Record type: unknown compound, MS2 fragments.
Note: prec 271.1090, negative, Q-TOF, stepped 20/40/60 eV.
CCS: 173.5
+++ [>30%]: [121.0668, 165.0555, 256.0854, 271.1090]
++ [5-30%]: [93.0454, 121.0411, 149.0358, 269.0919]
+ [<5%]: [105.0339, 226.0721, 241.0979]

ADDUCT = [M-H]-
FORMULA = C15H16N2O3
SMILES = COC(C(=O)Nc1cnccc1CO)c1ccccc1
